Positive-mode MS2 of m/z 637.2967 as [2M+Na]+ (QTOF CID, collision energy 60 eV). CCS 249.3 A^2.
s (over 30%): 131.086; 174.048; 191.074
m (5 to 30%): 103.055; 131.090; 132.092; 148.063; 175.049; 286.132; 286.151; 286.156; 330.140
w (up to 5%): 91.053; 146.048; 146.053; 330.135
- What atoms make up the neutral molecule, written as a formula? C15H21N3O4
- Please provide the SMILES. Cn1nc(C2CCCN(C(=O)OCC3CC3)C2)cc1C(=O)O
